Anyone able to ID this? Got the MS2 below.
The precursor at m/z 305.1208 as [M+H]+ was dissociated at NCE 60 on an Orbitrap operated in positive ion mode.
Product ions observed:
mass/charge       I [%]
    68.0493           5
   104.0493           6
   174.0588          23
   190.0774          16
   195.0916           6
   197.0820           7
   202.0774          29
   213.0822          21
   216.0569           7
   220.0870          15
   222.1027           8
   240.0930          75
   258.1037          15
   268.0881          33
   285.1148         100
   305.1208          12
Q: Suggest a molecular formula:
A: C15H14F2N4O
Q: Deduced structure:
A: NC(=O)C1(F)CCN(c2ncnc(-c3ccccc3)c2F)C1
